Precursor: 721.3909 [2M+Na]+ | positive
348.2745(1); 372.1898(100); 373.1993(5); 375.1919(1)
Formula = C18H27N3O4
Instrument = Bruker timsTOF Pro 2
Collision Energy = 20 eV
Ccs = 272.2
